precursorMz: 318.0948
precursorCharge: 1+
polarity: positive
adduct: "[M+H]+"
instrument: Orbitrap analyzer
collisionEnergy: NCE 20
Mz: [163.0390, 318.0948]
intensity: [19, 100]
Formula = C14H14F3NO4
Fragments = 163.0390 C9H7O3+
Groups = ester, amide, methoxy, benzene ring, trifluoromethyl
Smiles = COC(=O)c1ccc(C(=O)N2CC(OCC(F)(F)F)C2)cc1
Name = methyl 4-[3-(2,2,2-trifluoroethoxy)azetidine-1-carbonyl]benzoate
